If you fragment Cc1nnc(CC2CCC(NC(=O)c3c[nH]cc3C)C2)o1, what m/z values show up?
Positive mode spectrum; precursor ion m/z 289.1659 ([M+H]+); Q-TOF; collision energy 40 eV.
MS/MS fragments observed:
> 30 %: m/z 108.045 [C6H6NO+], 165.103 [C9H13N2O+]
5–30 %: m/z 99.056 [C4H7N2O+], 182.130 [C9H16N3O+]
≤ 5 %: m/z 80.050 [C5H6N+]
